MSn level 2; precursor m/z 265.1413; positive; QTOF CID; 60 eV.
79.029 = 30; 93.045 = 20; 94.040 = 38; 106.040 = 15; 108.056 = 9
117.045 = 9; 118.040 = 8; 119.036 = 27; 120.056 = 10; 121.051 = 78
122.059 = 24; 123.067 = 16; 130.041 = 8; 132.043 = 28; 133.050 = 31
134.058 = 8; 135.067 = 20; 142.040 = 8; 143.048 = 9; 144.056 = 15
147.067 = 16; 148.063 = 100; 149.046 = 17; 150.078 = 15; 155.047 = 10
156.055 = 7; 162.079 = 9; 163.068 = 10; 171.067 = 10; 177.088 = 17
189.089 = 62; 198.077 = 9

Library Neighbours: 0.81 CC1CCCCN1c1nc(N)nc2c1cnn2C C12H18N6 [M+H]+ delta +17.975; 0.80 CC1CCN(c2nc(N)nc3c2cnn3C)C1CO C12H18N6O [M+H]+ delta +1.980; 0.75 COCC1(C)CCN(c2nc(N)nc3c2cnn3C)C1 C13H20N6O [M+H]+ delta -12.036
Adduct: [M+H]+
Neutral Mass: 264.1335
Formula: C11H16N6O2
Fragments: 189.089 C8H9N6+; 148.063 C6H6N5+; 135.067 C6H7N4+; 133.050 C6H5N4+; 119.036 C5H3N4+
Smiles: COC1CN(c2nc(N)nc3c2cnn3C)CC1O
Name: rac-(3R,4R)-1-{6-amino-1-methyl-1H-pyrazolo[3,4-d]pyrimidin-4-yl}-4-methoxypyrrolidin-3-ol
